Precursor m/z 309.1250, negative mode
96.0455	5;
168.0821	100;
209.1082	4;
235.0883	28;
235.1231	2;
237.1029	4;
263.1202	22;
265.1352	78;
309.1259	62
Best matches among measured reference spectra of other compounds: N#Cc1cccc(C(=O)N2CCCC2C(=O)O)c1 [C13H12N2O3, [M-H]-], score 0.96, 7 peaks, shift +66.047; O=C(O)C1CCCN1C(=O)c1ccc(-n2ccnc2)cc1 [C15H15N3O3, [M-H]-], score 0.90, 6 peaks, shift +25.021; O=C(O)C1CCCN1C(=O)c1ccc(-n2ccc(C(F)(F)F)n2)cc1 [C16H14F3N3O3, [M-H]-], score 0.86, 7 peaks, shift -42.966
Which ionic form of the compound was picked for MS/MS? [M-H]-
Based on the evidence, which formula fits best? C18H18N2O3
Give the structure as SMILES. Cc1nc(-c2ccccc2)ccc1C(=O)N1CCCC1C(=O)O
Instrument: Bruker timsTOF Pro 2
Collision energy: 20/40/60 eV combined
CCS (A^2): 181.2
